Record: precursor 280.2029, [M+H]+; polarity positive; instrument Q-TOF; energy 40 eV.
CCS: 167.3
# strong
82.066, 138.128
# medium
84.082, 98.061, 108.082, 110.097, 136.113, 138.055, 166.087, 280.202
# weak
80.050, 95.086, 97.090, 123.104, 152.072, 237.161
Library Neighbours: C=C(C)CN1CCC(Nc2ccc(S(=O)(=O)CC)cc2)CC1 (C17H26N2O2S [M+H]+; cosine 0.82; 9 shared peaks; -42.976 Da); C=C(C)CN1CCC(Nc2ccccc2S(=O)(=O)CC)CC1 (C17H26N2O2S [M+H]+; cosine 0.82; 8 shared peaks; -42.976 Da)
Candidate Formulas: C15H25N3O2 (+3.4 ppm), C12H29N3O2S (-8.7 ppm), C10H23F2N7 (-9.6 ppm); 9 CHNOPSFCl formulas within 10 ppm
Formula: C15H25N3O2
Fragments: 138.128 C9H16N+; 84.082 C5H10N+; 82.066 C5H8N+
Smiles: C=C(C)CN1CCC(NC(=O)C2CC(=O)N(C)C2)CC1
Name: 1-methyl-N-[1-(2-methylprop-2-en-1-yl)piperidin-4-yl]-5-oxopyrrolidine-3-carboxamide
